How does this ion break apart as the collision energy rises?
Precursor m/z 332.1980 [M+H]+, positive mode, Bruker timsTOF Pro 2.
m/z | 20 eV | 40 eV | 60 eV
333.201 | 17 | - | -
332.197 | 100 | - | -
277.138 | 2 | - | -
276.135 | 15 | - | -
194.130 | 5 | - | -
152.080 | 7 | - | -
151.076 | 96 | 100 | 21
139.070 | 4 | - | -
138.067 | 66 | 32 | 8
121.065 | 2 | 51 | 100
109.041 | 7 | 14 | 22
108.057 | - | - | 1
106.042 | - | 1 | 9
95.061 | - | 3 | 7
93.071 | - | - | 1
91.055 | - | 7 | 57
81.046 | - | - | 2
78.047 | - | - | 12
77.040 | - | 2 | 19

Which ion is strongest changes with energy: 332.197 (C18H26N3O3+) at the low end, 121.065 (C8H9O+) at the high end.
{"formula": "C18H25N3O3", "smiles": "CC(C)(C)N(Cc1ccc(OC)cc1OC)C(=O)c1ccnn1C"}
